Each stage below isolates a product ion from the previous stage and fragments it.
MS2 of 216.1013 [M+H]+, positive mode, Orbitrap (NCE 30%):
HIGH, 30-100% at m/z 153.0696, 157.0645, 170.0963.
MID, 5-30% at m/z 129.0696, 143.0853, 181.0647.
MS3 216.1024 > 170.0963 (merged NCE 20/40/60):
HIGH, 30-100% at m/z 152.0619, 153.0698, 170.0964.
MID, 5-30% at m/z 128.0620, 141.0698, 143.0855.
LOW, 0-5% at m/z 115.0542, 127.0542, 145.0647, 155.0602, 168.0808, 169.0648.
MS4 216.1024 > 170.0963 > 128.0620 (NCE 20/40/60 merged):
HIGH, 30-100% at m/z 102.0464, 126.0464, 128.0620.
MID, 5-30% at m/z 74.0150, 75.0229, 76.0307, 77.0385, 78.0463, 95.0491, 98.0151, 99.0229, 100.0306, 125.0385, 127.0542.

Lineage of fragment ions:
C13H14NO2+ -(CH2O2)-> C12H12N+ -(C2H4N)-> C10H8+
Q: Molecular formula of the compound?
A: C13H13NO2
Q: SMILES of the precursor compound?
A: OC(=O)C(N)Cc1ccc2ccccc2c1
Q: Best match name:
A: 3-(2-Naphthyl)-L-alanine
